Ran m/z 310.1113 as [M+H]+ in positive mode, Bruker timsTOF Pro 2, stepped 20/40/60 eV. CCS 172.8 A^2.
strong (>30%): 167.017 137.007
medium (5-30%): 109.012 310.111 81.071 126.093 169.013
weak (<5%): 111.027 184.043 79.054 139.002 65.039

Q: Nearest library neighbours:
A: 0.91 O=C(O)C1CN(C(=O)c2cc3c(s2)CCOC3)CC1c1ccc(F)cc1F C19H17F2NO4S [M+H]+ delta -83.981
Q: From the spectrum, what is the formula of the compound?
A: C15H19NO4S
Q: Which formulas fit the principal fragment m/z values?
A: 167.017 C8H7O2S+, 137.007 C7H5OS+, 109.012 C6H5S+
Q: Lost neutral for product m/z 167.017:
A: C7H13NO2
Q: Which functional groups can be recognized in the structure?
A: carboxylic acid, amide, thiophene
Q: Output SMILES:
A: O=C(NC1CCC(C(=O)O)CC1)c1cc2c(s1)CCOC2
